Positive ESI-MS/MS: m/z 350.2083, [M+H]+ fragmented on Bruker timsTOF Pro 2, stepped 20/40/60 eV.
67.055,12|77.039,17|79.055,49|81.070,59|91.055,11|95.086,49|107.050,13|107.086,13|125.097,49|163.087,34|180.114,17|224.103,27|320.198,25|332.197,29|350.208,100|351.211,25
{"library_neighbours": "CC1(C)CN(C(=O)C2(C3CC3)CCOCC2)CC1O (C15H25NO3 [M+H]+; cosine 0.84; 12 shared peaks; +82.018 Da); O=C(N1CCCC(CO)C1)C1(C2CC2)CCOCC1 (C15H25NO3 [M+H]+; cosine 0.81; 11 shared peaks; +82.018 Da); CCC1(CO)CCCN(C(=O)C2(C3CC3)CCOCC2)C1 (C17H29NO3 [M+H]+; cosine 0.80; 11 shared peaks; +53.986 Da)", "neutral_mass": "349.2002", "candidate_formulas": "C21H26F3N (-2.0 ppm), C18H27N3O4 (+2.5 ppm), C16H29F2N3OS (+3.1 ppm), C9H26F3N9S (+7.5 ppm); 29 CHNOPSFCl formulas within 10 ppm", "formula": "C18H27N3O4", "fragments": "125.097 C8H13O+; 95.086 C7H11+; 81.070 C6H9+", "rdbe": "7", "smiles": "Cc1noc(C2CC(O)C(CNC(=O)C3(C4CC4)CCOCC3)C2)n1"}
